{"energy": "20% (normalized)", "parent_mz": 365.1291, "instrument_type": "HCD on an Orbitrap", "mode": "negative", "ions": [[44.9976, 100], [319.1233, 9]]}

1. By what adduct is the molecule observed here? [M+HCOO]-
2. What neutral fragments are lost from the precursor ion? CH2O2 (formic acid from the adduct) to 319.1233
3. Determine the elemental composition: C15H20N4O2S
4. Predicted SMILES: O=C(NCc1cccs1)Nc1cnn(CC2CCCCO2)c1
